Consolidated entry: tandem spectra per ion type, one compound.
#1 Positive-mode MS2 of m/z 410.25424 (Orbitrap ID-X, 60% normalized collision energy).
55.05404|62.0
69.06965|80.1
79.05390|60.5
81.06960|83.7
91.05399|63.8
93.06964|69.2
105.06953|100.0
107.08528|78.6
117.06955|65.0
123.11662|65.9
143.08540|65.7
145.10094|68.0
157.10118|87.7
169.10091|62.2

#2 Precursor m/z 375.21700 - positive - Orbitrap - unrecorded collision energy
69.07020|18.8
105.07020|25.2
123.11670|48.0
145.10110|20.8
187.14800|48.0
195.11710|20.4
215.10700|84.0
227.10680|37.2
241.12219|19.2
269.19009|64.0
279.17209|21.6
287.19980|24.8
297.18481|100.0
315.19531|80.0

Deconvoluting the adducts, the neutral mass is 392.2204 from 410.25424 as [M+NH4]+, 392.2203 from 375.21700 as [M+H-H2O]+.
Predicted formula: C22H32O6. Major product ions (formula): from the [M+H-H2O]+ precursor, 315.19531 C20H27O3+, 297.18481 C20H25O2+, 269.19009 C19H25O+, 215.10700 C14H15O2+, 123.11670 C9H15+. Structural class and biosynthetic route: Terpenoids / Diterpenoids. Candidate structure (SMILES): CC(=O)OCC(=CC(=O)O)CCC1C(C=O)=CC(O)C2C(C)(C)CCCC12C. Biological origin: Acritopappus confertus.
